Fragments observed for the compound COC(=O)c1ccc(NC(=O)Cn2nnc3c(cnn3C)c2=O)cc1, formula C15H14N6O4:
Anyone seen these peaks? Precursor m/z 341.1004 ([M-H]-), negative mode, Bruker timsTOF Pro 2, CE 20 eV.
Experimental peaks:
82.0300:2 107.0254:2 108.0332:12[C3H2N5-] 109.0414:14 121.0287:14[C7H5O2-] 136.0519:100 150.0424:3[C5H4N5O-] 164.0574:5[C6H6N5O-] 341.1010:26[C15H13N6O4-]
Collision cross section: 185.7
